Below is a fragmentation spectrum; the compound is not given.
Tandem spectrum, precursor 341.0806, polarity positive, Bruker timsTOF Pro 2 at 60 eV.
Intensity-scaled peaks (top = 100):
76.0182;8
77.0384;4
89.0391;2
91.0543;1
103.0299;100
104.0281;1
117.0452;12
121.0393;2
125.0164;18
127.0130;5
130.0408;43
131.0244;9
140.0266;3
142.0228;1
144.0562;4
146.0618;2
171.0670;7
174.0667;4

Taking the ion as [M+H]+, the neutral mass is 341.0806 - 1.0073 = 340.0733 Da.
Mass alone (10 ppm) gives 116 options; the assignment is C17H13ClN4O2, error +1.8 ppm, RDBE 13.
Can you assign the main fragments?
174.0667 C9H8N3O+, loss of C8H6ClNO
171.0670 C9H7N4+, loss of C8H7ClO2
131.0244 C7H3N2O+, loss of C10H11ClN2O
130.0408 C7H4N3+, loss of C10H10ClNO2
125.0164 C7H6Cl+, loss of C10H8N4O2; chlorobenzyl
117.0452 C7H5N2+, loss of C10H9ClN2O2
103.0299 C6H3N2+, loss of C11H11ClN2O2
77.0384 C6H5+, loss of C11H9ClN4O2; phenyl
76.0182 C5H2N+, loss of C12H12ClN3O2
Substructure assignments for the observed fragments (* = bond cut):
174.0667 *CCN(*)C(=O)c1ccc(C#N)cn1
131.0244 *C(=O)c1ccc(C#N)cn1
125.0164 *C(*)c1ccccc1Cl
103.0299 *c1ccc(C#N)cn1
What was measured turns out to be N1(C(=O)c2ccc(C#N)cn2)CCNC(=O)C1c1ccccc1Cl, i.e. C17H13ClN4O2.
